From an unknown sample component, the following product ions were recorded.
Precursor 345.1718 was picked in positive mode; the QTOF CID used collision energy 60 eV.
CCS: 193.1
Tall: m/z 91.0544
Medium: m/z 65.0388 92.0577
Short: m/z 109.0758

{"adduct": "[M+H]+", "diagnostic_ions": "91.0544 = benzyl/tropylium", "formula": "C21H20N4O", "smiles": "Cc1nn(Cc2ccccc2)c(C)c1CNC(=O)c1cccc(C#N)c1", "name": "N-[(1-benzyl-3,5-dimethyl-1H-pyrazol-4-yl)methyl]-3-cyanobenzamide"}
